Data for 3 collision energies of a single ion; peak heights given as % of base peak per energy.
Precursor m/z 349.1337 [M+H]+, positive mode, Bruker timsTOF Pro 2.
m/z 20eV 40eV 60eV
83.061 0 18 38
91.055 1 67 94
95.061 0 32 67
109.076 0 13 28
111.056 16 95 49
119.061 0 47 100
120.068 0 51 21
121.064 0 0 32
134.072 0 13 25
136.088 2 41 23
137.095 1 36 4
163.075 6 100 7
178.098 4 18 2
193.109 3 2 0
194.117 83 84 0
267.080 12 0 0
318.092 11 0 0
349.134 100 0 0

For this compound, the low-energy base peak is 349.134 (C16H21N4O3S+) and the high-energy base peak is 119.061 (C7H7N2+).
Main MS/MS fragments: 318.092 C15H16N3O3S+; 267.080 C12H15N2O3S+; 178.098 C9H12N3O+; 136.088 C7H10N3+; 134.072 C7H8N3+; 119.061 C7H7N2+; 111.056 C5H7N2O+; 109.076 C6H9N2+. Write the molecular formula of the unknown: C16H20N4O3S. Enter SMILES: Cc1cccc(S(=O)(=O)NC2CC(=O)N(C)C2c2ccnn2C)c1. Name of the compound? 3-methyl-N-[(2R,3R)-1-methyl-2-(1-methyl-1H-pyrazol-5-yl)-5-oxopyrrolidin-3-yl]benzene-1-sulfonamide.
